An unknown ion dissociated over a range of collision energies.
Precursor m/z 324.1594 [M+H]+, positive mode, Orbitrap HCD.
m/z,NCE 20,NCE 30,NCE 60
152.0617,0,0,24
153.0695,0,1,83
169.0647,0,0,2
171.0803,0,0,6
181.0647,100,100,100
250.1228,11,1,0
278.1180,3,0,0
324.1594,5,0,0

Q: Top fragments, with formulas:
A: 250.1228 C17H16NO+; 181.0647 C13H9O+; 153.0695 C12H9+; 152.0617 C12H8+
Q: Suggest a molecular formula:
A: C20H21NO3
Q: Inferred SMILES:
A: CCOC(=O)C1CCCN1C(=O)c1ccc(-c2ccccc2)cc1
